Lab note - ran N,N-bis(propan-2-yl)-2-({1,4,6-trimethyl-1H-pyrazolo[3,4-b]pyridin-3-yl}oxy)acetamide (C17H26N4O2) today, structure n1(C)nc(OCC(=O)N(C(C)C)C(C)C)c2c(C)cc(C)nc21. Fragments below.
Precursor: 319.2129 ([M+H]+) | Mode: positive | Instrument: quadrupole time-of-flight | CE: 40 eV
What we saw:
{"ms2": {"190.0983": [1.00, "C10H12N3O+"], "178.0985": [0.66, "C9H12N3O+"], "176.0827": [0.32, "C9H10N3O+"], "114.1285": [0.26, "C7H16N+"], "177.0902": 0.24, "100.1129": [0.18, "C6H14N+"], "162.1036": [0.16, "C9H12N3+"], "136.0766": 0.15, "319.2138": [0.15, "C17H27N4O2+"], "106.0659": [0.06, "C7H8N+"], "107.0734": [0.05, "C7H9N+"], "121.0888": 0.05, "161.0716": [0.05, "C9H9N2O+"], "135.0926": 0.04, "72.0814": [0.04, "C4H10N+"], "149.0716": 0.03, "134.0611": 0.03, "175.0746": 0.03, "277.1669": [0.02, "C14H21N4O2+"]}}
CCS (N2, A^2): 180.5
